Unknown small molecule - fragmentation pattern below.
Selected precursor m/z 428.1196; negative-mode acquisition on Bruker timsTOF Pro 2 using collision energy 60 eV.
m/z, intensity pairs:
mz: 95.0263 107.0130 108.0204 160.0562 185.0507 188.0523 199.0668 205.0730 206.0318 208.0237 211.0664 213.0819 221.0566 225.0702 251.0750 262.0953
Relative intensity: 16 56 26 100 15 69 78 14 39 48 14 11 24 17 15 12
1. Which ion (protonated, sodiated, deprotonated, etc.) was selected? [M-H]-
2. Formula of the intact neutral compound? C20H20FN5O3S
3. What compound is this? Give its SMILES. Cc1sc(=O)n(CC(=O)Nc2cnn(CC(=O)NC3CC3)c2)c1-c1ccc(F)cc1
